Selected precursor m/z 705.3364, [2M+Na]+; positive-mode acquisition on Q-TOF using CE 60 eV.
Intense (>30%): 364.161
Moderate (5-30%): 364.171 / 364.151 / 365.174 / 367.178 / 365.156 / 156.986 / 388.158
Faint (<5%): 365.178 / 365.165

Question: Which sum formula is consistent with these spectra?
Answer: C19H23N3O3
Question: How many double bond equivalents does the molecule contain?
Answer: 10
